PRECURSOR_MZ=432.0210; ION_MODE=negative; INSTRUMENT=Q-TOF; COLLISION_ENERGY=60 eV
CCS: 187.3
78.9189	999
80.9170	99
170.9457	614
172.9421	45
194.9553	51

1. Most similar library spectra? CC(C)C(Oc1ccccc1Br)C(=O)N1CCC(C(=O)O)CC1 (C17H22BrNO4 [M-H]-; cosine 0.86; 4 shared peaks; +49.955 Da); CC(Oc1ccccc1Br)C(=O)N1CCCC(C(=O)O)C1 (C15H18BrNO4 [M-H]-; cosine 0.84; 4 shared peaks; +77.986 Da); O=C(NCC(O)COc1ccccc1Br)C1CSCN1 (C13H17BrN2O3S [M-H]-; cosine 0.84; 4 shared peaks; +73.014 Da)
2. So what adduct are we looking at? [M-H]-
3. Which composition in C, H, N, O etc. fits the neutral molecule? C18H16BrN3O5
4. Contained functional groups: amide; methoxy; benzene ring; aryl bromide
5. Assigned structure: n1onc(NC(=O)COc2ccc(Br)cc2)c1-c1ccc(OC)c(OC)c1
